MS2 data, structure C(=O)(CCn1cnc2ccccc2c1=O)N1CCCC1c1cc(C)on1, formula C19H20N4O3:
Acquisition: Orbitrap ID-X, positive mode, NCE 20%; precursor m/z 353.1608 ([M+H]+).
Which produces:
above 30% of base peak: [201.0659]
5-30%: [147.0553,207.1130,353.1608]
below 5%: [124.0756,153.1022]
